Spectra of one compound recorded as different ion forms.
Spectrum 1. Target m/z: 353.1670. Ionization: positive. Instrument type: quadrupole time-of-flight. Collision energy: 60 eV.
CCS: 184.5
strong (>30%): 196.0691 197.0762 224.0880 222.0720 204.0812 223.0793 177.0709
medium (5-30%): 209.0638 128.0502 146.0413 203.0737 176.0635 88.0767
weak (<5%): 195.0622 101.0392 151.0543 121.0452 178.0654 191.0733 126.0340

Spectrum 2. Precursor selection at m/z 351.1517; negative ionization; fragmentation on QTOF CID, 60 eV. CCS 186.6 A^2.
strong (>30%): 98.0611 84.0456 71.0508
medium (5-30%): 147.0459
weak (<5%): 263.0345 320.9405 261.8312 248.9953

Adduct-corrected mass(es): 352.1597 from 353.1670 as [M+H]+; 352.1590 from 351.1517 as [M-H]-.
1. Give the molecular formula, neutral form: C21H21FN2O2
2. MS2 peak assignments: from the [M-H]- precursor, 98.0611 C5H8NO-, 84.0456 C4H6NO-, 71.0508 C4H7O-
3. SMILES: O=C(CCc1c(-c2ccccc2)[nH]c2ccc(F)cc12)N1CC(CO)C1
